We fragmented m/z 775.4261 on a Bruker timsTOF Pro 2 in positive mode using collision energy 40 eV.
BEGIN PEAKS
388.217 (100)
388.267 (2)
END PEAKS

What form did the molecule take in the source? [2M+H]+. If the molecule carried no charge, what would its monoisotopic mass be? 387.2093. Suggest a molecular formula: C20H29N5OS. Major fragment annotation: 388.217 C20H30N5OS+.
